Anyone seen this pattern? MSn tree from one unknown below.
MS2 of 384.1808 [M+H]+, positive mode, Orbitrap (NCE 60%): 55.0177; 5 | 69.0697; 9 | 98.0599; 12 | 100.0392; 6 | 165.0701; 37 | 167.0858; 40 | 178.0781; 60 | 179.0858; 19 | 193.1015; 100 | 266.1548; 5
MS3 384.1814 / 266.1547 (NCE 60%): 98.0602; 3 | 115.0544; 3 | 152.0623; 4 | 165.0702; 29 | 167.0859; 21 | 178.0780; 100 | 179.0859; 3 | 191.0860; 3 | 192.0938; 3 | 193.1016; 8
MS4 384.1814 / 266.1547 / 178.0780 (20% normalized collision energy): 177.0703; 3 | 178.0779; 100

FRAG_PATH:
C22H26NO5+, minus C4H6O4 gives C18H20NO+, minus C4H10NO gives C14H10+
Molecular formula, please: C22H25NO5. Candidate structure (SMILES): CC(CC(Cc1ccc(-c2ccccc2)cc1)NC(=O)CCC(=O)O)C(=O)O. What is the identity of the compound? Sacubitrilat.
